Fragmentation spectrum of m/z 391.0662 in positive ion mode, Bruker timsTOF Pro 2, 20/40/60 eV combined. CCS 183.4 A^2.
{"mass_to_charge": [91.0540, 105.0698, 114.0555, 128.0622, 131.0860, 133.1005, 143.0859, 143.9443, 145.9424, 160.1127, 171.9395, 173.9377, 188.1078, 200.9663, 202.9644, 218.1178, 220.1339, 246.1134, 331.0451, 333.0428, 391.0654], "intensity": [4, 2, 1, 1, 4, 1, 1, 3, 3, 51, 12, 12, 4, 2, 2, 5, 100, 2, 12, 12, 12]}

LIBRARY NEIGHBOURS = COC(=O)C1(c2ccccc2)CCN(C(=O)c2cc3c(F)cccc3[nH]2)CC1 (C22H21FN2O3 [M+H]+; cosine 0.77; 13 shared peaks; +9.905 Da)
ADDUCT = [M+H]+
NEUTRAL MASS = 390.0579
FORMULA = C18H19BrN2O3
SMILES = COC(=O)C1(c2ccccc2)CCN(C(=O)c2cc(Br)c[nH]2)CC1
NAME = methyl 1-(4-bromo-1H-pyrrole-2-carbonyl)-4-phenylpiperidine-4-carboxylate
